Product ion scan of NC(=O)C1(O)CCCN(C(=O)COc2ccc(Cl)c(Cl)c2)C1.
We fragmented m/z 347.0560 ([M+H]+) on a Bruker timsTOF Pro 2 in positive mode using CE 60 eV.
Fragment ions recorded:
(82.0652) 23 (C5H8N+), (99.0683) 11 (C5H9NO+), (100.0758) 14 (C5H10NO+), (108.9841) 32 (C6H2Cl+), (110.0602) 12 (C6H8NO+), (110.9998) 30 (C6H4Cl+), (112.0762) 30 (C6H10NO+), (124.0765) 22 (C7H10NO+), (144.9610) 100 (C6H3Cl2+), (146.9766) 10 (C6H5Cl2+), (172.9671) 27, (174.9721) 11 (C7H5Cl2O+)
